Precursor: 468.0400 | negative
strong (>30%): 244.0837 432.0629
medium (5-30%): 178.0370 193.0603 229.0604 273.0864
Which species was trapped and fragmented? [M+Cl]-
Formula: C19H17Cl2N5O3
Present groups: benzene ring; furan; imidazole; pyrimidine; aryl chloride
Identify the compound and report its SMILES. Cn1c(=O)c2c(nc(NCc3ccco3)n2Cc2ccc(Cl)cc2Cl)n(C)c1=O
Which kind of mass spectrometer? Orbitrap ID-X, MSn scans merged into one pseudo-MS2
Collision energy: merged NCE 15/20/40/60
